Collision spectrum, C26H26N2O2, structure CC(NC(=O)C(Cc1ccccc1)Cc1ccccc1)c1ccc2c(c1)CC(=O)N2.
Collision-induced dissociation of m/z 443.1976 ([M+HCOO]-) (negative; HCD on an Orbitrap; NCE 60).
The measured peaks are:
41.9983 (8), 44.9979 (13), 91.0553 (6), 146.0614 (21), 157.0536 (5), 158.0614 (100).
